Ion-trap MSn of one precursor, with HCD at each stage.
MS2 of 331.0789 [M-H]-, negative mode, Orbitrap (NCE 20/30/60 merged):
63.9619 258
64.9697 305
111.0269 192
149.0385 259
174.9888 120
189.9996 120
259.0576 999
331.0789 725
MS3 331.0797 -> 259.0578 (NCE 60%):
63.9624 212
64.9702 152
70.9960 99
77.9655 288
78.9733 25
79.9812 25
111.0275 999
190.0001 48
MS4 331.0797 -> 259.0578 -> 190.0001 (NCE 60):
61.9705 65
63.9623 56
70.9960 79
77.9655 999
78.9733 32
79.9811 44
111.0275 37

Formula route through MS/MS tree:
C13H19N2O4S2- -(C3H4O2)-> C10H15N2O2S2- -(C4H7N)-> C6H8NO2S2-
Which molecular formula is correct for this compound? C13H20N2O4S2. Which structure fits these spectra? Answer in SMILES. Cc1cc(C)c(S(=O)(=O)N2CCN(CCC(=O)O)CC2)s1.
